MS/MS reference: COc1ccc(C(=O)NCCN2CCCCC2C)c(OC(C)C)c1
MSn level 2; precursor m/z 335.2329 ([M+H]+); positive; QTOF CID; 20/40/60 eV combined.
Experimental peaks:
95.049 / 0.09 C6H7O+,
108.021 / 0.03,
123.044 / 0.03 C7H7O2+,
126.128 / 0.03 C8H16N+,
150.055 / 0.04 C8H8NO2+,
151.040 / 1.00 C8H7O3+,
193.086 / 0.07 C11H13O3+,
194.082 / 0.67 C10H12NO3+,
236.129 / 0.36 C13H18NO3+,
335.233 / 0.64 C19H31N2O3+
CCS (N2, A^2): 185.4
